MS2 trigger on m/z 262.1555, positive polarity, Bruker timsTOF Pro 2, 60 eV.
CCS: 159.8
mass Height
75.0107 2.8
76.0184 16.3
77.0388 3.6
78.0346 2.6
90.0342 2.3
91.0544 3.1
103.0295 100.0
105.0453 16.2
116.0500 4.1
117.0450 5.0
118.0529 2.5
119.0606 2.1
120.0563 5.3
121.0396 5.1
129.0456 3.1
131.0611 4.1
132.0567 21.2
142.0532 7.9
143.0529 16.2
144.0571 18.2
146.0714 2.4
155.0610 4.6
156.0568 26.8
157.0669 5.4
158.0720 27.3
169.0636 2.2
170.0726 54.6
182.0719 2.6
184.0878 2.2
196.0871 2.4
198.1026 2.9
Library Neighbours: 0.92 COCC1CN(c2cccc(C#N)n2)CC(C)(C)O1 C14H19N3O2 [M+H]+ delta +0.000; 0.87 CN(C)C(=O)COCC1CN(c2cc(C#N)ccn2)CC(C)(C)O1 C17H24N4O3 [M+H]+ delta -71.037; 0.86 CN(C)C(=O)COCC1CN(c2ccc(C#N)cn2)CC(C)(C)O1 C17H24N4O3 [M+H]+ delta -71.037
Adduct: [M+H]+
Formula: C14H19N3O2
Fragments: 170.0726 C10H8N3+; 158.0720 C9H8N3+; 156.0568 C9H6N3+; 132.0567 C7H6N3+; 103.0295 C6H3N2+
Groups: methoxy, nitrile, pyridine, morpholine
Smiles: COCC1CN(c2cc(C#N)ccn2)CC(C)(C)O1
